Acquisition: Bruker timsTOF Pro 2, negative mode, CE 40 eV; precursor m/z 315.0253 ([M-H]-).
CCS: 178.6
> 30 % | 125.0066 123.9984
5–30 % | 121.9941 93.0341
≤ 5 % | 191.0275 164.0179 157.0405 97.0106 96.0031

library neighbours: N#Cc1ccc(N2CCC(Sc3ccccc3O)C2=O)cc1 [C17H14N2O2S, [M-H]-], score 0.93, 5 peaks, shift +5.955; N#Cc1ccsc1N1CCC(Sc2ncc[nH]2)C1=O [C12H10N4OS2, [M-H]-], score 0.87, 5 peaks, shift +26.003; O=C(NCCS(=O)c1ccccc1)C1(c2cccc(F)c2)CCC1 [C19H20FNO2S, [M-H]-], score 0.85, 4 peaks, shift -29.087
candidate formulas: C15H7ClF2N4 (-0.5 ppm), C7H13F4O7P (-2.9 ppm), C15H12N2O2S2 (-4.6 ppm); 92 CHNOPSFCl formulas within 10 ppm
formula: C15H12N2O2S2
precursor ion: C15H11N2O2S2-
fragments: 125.0066 C6H5OS-; 123.9984 C6H4OS-; 121.9941 C5H2N2S-
smiles: N#Cc1ccsc1N1CCC(Sc2ccccc2O)C1=O
